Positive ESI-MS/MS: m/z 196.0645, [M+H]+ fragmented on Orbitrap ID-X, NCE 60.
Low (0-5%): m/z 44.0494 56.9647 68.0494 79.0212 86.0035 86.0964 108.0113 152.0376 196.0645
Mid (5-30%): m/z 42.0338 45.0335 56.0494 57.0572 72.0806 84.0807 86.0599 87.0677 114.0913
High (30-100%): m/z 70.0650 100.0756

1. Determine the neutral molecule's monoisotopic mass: 195.0565
2. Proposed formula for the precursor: C6H14NO4S+
3. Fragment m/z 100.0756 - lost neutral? CH4O3S
4. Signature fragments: 100.0756 = methylene-morpholinium
5. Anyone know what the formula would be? C6H13NO4S
6. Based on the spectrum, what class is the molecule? Morpholines
7. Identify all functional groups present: tertiary amine; sulfonic acid; morpholine
8. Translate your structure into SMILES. O=S(=O)(O)CCN1CCOCC1
9. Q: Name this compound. MES
